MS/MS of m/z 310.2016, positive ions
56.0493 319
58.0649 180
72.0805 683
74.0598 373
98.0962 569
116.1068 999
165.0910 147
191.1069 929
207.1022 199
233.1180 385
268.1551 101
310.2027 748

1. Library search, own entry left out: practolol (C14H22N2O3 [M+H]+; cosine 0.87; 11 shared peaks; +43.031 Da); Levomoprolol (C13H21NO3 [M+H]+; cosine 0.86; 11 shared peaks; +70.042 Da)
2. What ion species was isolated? [M+H]+
3. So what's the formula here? C17H27NO4
4. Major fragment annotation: 191.1069 C12H15O2+, 116.1068 C6H14NO+, 72.0805 C4H10N+
5. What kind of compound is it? Benzenoids > Phenol esters
6. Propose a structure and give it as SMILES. CC(=O)Oc1c(C)cc(OCC(O)CNC(C)C)c(C)c1C
7. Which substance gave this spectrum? Metipranolol
8. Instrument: Orbitrap ID-X
9. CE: 30% (normalized)
